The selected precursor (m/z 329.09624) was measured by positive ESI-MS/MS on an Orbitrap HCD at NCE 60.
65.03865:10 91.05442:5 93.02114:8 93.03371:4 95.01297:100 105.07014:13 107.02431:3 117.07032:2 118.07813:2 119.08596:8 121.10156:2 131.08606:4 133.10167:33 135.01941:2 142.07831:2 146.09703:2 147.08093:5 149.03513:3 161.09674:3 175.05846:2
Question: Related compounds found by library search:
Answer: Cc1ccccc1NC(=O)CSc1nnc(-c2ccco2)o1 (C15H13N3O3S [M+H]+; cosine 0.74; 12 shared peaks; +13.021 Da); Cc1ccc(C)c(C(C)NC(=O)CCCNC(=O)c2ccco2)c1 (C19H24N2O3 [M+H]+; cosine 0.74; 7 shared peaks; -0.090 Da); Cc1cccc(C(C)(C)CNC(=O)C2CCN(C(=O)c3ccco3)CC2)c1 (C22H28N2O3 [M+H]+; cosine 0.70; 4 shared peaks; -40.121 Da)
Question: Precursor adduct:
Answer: [M+H]+
Question: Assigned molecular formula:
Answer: C17H16N2O3S
Question: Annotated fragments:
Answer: 133.10167 C10H13+; 119.08596 C9H11+; 105.07014 C8H9+
Question: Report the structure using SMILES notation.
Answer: Cc1cc(C)c(C(=O)CSc2nnc(-c3ccco3)o2)c(C)c1
